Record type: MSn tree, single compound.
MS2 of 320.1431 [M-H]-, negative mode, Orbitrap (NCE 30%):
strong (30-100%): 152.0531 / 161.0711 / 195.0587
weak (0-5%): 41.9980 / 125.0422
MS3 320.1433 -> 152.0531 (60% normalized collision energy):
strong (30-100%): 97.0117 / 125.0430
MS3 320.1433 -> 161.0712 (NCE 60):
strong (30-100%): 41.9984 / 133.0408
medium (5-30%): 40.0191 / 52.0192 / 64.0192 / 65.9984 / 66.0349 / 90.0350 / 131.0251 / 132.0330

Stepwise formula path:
C16H22N3O2S- -(C8H12N2O2)-> C8H10NS-
{"formula": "C16H23N3O2S", "smiles": "NC(=O)c1c(NC(=O)NC2CCCCC2)sc2c1CCCC2", "name": "2-{[(cyclohexylamino)carbonyl]amino}-4,5,6,7-tetrahydro-1-benzothiophene-3-carboxamide"}
